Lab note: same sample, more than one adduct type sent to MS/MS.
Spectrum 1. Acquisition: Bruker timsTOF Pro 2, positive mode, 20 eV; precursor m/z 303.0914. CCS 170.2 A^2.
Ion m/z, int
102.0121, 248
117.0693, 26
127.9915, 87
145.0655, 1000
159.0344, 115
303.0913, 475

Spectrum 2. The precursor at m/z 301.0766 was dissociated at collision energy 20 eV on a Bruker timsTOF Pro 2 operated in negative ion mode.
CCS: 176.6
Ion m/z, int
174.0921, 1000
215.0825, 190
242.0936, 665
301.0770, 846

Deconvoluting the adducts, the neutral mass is 302.0841 from 303.0914 as [M+H]+, 302.0839 from 301.0766 as [M-H]-.
{"formula": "C14H14N4O2S", "fragments": "from the [M-H]- precursor, 215.0825 C12H11N2O2-; 174.0921 C11H12NO-", "smiles": "c1ccc2oc(C(C)N(C)C(=O)Nc3nncs3)cc2c1"}
